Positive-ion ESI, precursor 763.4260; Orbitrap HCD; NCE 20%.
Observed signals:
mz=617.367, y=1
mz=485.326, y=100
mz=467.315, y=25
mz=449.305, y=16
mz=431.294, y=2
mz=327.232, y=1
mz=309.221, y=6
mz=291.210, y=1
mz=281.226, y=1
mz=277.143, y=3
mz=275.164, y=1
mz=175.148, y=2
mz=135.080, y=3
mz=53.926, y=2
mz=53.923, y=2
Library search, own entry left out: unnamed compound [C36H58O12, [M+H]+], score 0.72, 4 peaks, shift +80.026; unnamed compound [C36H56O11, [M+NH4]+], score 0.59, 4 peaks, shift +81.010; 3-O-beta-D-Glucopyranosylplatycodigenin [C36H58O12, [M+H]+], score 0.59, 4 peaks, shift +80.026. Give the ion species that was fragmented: [M+H]+. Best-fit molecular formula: C41H62O13. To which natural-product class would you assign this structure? Terpenoids > Triterpenoids > Cucurbitane triterpenoids. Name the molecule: Picfeltarraenin IA. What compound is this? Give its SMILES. CC(C)C1=CC(=O)C(C)(C2C(O)CC3(C)C4CC=C5C(CCC(OC6OCC(O)C(O)C6OC6OC(C)C(O)C(O)C6O)C5(C)C)C4(C)C(=O)CC23C)O1. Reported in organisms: Picria felterrae.
